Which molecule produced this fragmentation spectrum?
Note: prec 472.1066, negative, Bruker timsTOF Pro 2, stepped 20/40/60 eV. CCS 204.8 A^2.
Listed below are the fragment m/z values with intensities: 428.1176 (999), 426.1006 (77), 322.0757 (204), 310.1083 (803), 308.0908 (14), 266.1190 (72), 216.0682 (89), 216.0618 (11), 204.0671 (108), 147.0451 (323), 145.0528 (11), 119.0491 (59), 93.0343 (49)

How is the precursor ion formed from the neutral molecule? [M+HCOO]-
Molecular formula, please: C22H21NO6S
Give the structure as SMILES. COc1cccc(CN(C(=O)c2cc3ccccc3oc2=O)C2CCS(=O)(=O)C2)c1
Name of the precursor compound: N-(1,1-dioxo-1lambda6-thiolan-3-yl)-N-[(3-methoxyphenyl)methyl]-2-oxo-2H-chromene-3-carboxamide
